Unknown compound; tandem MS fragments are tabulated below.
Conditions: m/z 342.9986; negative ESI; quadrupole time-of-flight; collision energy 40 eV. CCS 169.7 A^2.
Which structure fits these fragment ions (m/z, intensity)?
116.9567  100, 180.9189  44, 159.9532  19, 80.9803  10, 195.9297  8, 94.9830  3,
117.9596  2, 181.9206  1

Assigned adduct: [M-H]-. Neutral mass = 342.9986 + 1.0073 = 344.0059 Da.
Only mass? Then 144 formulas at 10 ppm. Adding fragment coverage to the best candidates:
C11H13Cl2F2N2O2P -0.3 ppm, 99%
C13H13ClN2O3S2 +0.8 ppm, 99%
C12H13N2O4PS2 +1.3 ppm, 99%
C9H14FN2O5PS2 -2.0 ppm, 100%
C10H14ClFN2O4S2 -2.6 ppm, 99%
Both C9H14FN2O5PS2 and C13H13ClN2O3S2 rationalize the MS/MS pattern to the same extent, and the correct formula is C13H13ClN2O3S2 (+0.8 ppm, RDBE 8).
Fragment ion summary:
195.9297 C4H3ClNO2S2-, loss of C9H9NO
180.9189 C4H2ClO2S2-, loss of C9H10N2O
159.9532 C4H2NO2S2-, loss of C9H10ClNO
116.9567 C4H2ClS-, loss of C9H10N2O3S
80.9803 C4HS-, loss of C9H11ClN2O3S
Annotated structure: 2-(5-chlorothiophene-2-sulfonamido)-3-phenylpropanamide (C13H13ClN2O3S2), c1cccc(CC(NS(=O)(=O)c2ccc(Cl)s2)C(N)=O)c1
